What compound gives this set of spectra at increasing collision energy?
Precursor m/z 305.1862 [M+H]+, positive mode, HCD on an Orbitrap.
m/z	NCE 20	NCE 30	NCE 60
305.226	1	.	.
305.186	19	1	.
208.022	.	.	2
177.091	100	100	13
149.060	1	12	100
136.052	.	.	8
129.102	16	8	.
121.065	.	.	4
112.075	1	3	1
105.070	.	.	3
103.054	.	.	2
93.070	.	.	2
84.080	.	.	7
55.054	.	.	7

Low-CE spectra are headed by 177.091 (C11H13O2+); high-CE spectra are headed by 149.060 (C9H9O2+).
Major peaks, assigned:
177.091 C11H13O2+, 149.060 C9H9O2+, 129.102 C6H13N2O+
What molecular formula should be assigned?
C17H24N2O3
What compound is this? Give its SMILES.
CCC(NC(=O)C1CCCNC1)c1ccc2c(c1)OCCO2
